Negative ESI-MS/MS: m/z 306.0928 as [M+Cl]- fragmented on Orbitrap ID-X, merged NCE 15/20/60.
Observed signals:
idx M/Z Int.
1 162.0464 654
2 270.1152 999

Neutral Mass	271.1233
Precursor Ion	C14H14ClFN5-
Fragments	270.1152 C14H13FN5-
Neutral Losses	ClH (hydrogen chloride) to 270.1152
Formula	C14H14FN5
Rdbe	10
Groups	benzene ring; pyrazole; pyrimidine; aryl fluoride
Smiles	Cc1c(CNc2ncnc3ccc(F)cc23)cnn1C
